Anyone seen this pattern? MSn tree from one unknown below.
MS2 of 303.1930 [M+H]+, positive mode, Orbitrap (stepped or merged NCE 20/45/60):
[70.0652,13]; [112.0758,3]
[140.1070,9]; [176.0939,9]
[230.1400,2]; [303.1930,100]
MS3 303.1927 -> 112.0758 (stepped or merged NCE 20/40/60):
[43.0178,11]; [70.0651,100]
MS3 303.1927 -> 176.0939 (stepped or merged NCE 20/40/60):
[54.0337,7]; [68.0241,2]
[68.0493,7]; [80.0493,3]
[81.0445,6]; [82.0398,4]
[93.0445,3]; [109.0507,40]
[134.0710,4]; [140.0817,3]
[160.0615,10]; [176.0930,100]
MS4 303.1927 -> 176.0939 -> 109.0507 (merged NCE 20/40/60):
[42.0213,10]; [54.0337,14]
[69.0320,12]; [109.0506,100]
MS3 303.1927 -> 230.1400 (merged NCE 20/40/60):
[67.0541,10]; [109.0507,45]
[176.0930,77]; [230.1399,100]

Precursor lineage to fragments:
C15H23N6O+ -(C9H13N5)-> C6H10NO+
C15H23N6O+ -(C7H13NO)-> C8H10N5+
C15H23N6O+ -(C3H7NO)-> C12H16N5+
- Best-fit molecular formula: C15H22N6O
- Proposed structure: CC(=O)N(C)C1CCN(c2c(C)c(C)nc3ncnn23)CC1
- Title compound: N-(1-{5,6-dimethyl-[1,2,4]triazolo[1,5-a]pyrimidin-7-yl}piperidin-4-yl)-N-methylacetamide
